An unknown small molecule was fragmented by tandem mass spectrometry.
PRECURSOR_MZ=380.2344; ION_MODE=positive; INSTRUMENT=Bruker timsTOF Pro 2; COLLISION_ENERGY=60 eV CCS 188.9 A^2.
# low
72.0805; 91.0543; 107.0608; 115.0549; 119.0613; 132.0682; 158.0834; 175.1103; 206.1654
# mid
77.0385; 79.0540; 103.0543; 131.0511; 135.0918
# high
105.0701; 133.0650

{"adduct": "[M+H]+", "neutral_mass": "379.2260", "precursor_ion": "C23H30N3O2+", "fragments": "135.0918 C8H11N2+, 133.0650 C9H9O+, 131.0511 C9H7O+, 105.0701 C8H9+, 103.0543 C8H7+, 91.0543 C7H7+, 79.0540 C6H7+, 77.0385 C6H5+", "diagnostic_ions": "91.0543 = benzyl/tropylium; 77.0385 = phenyl", "formula": "C23H29N3O2", "rdbe": "11", "groups": "amide, tertiary amine, aniline nitrogen, benzene ring, piperazine", "smiles": "CCN1CCN(c2ccccc2NC(=O)CC2CCOc3ccccc32)CC1", "name": "2-(3,4-dihydro-2H-1-benzopyran-4-yl)-N-[2-(4-ethylpiperazin-1-yl)phenyl]acetamide"}
